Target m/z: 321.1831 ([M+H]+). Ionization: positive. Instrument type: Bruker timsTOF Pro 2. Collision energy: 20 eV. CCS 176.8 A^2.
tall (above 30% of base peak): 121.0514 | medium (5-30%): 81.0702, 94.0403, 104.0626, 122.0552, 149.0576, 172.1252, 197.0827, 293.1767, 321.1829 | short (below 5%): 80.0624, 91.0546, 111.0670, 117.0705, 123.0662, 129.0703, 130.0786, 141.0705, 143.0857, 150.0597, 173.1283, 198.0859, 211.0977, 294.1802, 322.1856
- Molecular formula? C18H20N6
- Top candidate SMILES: c1ccc(C2N(c3nccn4nnnc34)CC23CCCCC3)cc1
- Assigned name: 1-phenyl-2-{[1,2,3,4]tetrazolo[1,5-a]pyrazin-8-yl}-2-azaspiro[3.5]nonane
